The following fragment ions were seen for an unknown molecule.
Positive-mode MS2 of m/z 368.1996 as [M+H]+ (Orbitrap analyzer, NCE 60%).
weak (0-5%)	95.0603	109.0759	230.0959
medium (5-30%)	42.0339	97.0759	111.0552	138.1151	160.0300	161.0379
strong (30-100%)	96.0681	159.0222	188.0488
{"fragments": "188.0488 C6H10N3O2S+; 161.0379 C5H9N2O2S+; 159.0222 C5H7N2O2S+; 138.1151 C8H14N2+; 96.0681 C5H8N2+", "formula": "C18H29N3O3S", "rdbe": "6", "smiles": "CC(C)n1nc(C)c(S(=O)(=O)N2CC3(CCOCC3)C2C2CC2)c1C", "name": "1-cyclopropyl-2-{[3,5-dimethyl-1-(propan-2-yl)-1H-pyrazol-4-yl]sulfonyl}-7-oxa-2-azaspiro[3.5]nonane"}
